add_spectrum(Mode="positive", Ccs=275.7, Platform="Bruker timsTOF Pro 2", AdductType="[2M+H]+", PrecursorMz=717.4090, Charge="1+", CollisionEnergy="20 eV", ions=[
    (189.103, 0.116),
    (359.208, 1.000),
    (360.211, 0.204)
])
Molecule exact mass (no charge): 358.2005
Provide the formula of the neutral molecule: C19H26N4O3
Deduce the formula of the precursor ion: C38H53N8O6+
Predicted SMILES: C12(CCN(C(=O)C(CC(C)C)NC(=O)CN)C1)C(=O)Nc1ccccc12
